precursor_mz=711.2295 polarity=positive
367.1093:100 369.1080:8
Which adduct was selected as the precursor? [2M+Na]+. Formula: C18H20N2O3S. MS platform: Bruker timsTOF Pro 2. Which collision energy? 40 eV. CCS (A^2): 269.0.
